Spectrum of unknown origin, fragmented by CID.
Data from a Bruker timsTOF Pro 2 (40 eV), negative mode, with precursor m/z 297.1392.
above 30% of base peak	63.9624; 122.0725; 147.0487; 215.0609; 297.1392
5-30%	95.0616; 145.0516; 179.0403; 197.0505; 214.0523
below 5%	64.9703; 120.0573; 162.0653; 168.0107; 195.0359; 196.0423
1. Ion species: [M-H]-
2. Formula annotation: C13H22N4O2S
3. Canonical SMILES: O=S(=O)(CC1CCCC1)NCc1nnc2n1CCCC2
